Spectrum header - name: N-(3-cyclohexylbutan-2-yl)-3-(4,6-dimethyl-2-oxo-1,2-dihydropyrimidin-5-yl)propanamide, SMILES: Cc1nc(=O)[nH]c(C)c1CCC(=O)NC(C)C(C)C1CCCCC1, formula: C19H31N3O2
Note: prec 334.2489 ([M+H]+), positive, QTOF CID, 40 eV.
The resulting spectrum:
83.0862 10 C6H11+
96.0448 3 C5H6NO+
97.1016 6 C7H13+
136.0761 7 C8H10NO+
137.0716 96 C7H9N2O+
139.0507 6
151.0870 5 C8H11N2O+
153.1032 3 C8H13N2O+
178.0981 4 C9H12N3O+
179.0822 100 C9H11N2O2+
196.1090 25 C9H14N3O2+
334.2501 32 C19H32N3O2+
